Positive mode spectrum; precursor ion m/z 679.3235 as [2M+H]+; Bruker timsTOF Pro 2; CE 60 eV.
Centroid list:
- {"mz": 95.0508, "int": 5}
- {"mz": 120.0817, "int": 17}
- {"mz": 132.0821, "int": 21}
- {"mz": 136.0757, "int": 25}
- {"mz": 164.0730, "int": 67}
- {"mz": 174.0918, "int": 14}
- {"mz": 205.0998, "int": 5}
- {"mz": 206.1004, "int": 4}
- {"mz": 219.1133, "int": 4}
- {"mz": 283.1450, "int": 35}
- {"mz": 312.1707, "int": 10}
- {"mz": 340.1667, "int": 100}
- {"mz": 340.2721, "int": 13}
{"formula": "C19H21N3O3", "rdbe": "11", "smiles": "CC(C)c1cc(C(=O)N2CCN(c3ccccc3)C(=O)C2)cc(O)n1"}
